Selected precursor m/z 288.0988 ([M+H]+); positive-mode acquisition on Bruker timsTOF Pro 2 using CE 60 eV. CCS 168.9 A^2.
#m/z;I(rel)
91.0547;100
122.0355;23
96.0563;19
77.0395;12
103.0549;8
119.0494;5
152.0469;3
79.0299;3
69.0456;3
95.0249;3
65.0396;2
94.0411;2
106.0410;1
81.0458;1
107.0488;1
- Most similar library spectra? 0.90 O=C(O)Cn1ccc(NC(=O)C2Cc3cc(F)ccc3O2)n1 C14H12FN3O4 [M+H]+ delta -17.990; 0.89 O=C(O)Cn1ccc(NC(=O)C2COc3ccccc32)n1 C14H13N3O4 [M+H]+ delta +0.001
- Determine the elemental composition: C14H13N3O4
- Fragmentation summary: 152.0469 C6H6N3O2+, 122.0355 C5H4N3O+, 119.0494 C8H7O+, 103.0549 C8H7+, 96.0563 C4H6N3+, 91.0547 C7H7+, 77.0395 C6H5+
- Any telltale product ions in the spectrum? 91.0547 = benzyl/tropylium; 77.0395 = phenyl
- SMILES: c1cccc2c1CC(C(=O)Nc1ccn(CC(=O)O)n1)O2
